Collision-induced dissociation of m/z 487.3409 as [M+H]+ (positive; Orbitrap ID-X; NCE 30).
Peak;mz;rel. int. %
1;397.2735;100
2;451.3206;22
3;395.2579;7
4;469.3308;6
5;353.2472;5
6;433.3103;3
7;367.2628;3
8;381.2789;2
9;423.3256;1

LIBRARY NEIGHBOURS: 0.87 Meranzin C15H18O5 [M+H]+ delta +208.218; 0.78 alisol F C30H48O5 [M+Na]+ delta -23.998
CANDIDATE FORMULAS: C23H43FN6O4 (+1.3 ppm), C30H46O5 (-1.9 ppm), C22H48ClFN4O4 (-2.4 ppm), C27H47FO6 (-4.2 ppm), C26H50N2O2S2 (+4.6 ppm); 37 CHNOPSFCl formulas within 5 ppm
FORMULA: C30H46O5
PRECURSOR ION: C30H47O5+
GROUPS: ketone, alcohol, steroid-type tetracycle
SMILES: CC(CC(O)C(O)C(C)(C)O)C1=C2C=CC3C4(C)CCC(=O)C(C)(C)C4CCC3(C)C2(C)CC1=O
NAME: 11-Anhydro-16-oxoalisol A
